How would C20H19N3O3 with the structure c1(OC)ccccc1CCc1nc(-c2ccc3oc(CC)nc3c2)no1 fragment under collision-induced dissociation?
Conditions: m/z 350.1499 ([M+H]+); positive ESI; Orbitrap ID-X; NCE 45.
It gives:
91.054 5
93.070 6
105.070 4
109.064 4
121.064 100
135.080 18
139.006 2
145.028 4
173.071 17
187.074 7
188.082 24
189.066 7
229.085 30
350.150 14
